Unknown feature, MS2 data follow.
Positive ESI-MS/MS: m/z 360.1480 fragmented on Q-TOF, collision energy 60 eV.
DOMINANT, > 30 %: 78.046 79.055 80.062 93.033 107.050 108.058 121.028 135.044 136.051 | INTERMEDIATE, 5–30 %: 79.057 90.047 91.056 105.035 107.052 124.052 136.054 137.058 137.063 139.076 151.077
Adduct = [M+H]+
Neutral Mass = 359.1403
Precursor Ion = C16H26NO6S+
Formula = C16H25NO6S
Smiles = CCCC(C)(NS(=O)(=O)c1cc(OC)c(OC)cc1C)C(=O)OC
Name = methyl 2-(4,5-dimethoxy-2-methylbenzenesulfonamido)-2-methylpentanoate
